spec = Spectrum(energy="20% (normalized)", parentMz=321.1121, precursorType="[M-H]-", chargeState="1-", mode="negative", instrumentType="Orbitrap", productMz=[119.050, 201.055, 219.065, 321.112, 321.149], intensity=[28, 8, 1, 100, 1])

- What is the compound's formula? C20H18O4
- SMILES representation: CC1(C)C=Cc2c(ccc(C(=O)C=Cc3ccc(O)cc3)c2O)O1
- Library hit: Isobavachromene
- Has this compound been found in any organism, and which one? Dorstenia poinsettifolia, Dorstenia barteri and others
